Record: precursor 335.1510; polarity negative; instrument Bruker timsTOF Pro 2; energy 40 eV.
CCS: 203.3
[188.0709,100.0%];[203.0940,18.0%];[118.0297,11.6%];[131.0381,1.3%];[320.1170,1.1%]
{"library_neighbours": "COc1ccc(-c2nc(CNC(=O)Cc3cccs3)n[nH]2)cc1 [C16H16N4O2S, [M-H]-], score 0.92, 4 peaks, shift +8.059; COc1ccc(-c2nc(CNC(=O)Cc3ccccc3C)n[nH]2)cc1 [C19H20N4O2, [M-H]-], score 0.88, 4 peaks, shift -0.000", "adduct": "[M-H]-", "formula": "C19H20N4O2", "smiles": "c1cc(OC)ccc1-c1nc(CNC(=O)Cc2ccc(C)cc2)n[nH]1"}
